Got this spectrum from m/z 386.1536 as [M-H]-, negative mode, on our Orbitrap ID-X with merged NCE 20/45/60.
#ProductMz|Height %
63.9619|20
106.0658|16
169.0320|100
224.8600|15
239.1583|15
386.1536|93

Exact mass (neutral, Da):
387.1617
Formula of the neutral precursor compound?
C20H25N3O3S
Interpreted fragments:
169.0320 C8H9O2S-; 106.0658 C7H8N-; 63.9619 O2S-
Structure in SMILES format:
Cc1ccc(C)c(S(=O)(=O)NCC(=O)N2CCN(c3ccccc3)CC2)c1
